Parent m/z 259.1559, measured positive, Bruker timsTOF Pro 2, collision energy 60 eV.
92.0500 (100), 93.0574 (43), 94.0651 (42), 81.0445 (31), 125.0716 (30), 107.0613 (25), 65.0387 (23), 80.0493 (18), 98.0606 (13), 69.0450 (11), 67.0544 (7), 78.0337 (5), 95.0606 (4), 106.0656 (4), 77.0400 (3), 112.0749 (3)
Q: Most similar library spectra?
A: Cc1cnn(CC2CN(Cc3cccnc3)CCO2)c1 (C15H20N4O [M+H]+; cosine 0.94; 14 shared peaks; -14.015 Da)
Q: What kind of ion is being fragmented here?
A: [M+H]+
Q: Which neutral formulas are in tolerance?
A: C6H20ClFN8 (+1.1 ppm), C14H18N4O (+2.2 ppm), C12H23N2O2P (-4.2 ppm), C8H20F2N4O3 (-6.7 ppm); 10 CHNOPSFCl formulas within 10 ppm
Q: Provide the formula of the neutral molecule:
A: C14H18N4O
Q: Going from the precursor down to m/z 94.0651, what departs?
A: C8H11N3O
Q: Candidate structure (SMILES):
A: C1(Cn2cccn2)CN(Cc2cccnc2)CCO1
Q: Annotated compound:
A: 2-[(1H-pyrazol-1-yl)methyl]-4-[(pyridin-3-yl)methyl]morpholine
